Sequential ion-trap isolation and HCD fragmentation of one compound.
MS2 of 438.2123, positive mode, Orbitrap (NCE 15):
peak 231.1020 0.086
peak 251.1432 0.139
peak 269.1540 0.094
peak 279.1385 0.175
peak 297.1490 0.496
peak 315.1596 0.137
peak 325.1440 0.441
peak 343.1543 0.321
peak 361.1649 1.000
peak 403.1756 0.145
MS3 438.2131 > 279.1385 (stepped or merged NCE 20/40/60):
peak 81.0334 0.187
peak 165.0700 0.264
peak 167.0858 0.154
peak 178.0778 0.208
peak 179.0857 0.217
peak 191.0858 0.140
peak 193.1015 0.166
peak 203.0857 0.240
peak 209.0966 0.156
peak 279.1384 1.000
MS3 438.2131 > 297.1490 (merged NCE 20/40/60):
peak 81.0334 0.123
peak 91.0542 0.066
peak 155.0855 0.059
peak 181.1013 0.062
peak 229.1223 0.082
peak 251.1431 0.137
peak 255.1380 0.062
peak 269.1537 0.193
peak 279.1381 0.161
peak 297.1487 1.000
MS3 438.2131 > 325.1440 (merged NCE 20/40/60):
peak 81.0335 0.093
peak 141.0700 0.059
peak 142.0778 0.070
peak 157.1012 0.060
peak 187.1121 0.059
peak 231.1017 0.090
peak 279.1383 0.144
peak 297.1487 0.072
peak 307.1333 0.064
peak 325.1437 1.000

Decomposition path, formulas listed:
C22H32NO8+ -(C3H13NO6)-> C19H19O2+
C22H32NO8+ -(C3H11NO5)-> C19H21O3+
C22H32NO8+ -(C2H11NO4)-> C20H21O4+
1. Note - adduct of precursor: [M+NH4]+
2. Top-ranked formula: C22H28O8
3. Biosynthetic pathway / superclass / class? Terpenoids > Diterpenoids > Colensane and Clerodane diterpenoids
4. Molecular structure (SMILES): CC(=O)OCC12C(O)CC(C)C3(CC(c4ccoc4)OC3=O)C1CC(O)CC21CO1
5. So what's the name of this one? Teumarin
